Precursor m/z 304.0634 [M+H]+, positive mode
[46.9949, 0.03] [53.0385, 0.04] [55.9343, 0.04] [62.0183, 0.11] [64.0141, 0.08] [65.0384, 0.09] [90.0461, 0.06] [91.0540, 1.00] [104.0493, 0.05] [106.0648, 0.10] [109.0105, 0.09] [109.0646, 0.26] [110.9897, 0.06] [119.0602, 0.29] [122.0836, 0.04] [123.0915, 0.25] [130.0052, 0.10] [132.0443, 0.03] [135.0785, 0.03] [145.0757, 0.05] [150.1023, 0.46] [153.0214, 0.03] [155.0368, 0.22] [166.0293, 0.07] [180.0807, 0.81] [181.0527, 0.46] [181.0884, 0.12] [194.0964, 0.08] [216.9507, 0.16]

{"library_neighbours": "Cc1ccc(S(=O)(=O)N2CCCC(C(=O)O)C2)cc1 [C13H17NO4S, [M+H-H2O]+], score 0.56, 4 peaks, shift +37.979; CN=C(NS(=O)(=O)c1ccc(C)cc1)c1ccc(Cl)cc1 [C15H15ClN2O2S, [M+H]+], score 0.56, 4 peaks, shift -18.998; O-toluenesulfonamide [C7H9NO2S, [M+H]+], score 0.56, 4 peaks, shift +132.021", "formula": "C15H13NO4S", "precursor_ion": "C15H14NO4S+", "instrument": "Orbitrap ID-X", "collision_energy": "NCE 60%"}
